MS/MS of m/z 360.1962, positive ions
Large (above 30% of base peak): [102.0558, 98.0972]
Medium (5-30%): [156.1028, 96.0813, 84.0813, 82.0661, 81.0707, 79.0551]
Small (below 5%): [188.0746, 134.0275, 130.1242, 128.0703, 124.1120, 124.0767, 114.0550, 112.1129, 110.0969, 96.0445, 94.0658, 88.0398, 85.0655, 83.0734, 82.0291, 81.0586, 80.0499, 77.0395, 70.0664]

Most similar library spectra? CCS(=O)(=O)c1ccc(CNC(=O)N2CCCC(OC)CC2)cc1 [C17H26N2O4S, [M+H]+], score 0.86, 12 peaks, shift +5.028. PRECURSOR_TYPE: [M+H]+. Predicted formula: C16H29N3O4S. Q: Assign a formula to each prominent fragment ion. 98.0972 C6H12N+, 96.0813 C6H10N+, 84.0813 C5H10N+, 81.0707 C6H9+, 79.0551 C6H7+. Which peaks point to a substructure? 84.0813 = tetrahydropyridinium (piperidine type). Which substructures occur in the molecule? methoxy; sulfonamide; urea; piperidine. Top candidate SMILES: COC1CCCN(C(=O)NC2CCCN(S(=O)(=O)C3CC3)C2)CC1. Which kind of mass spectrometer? Bruker timsTOF Pro 2. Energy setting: 60 eV. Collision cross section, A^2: 179.2.
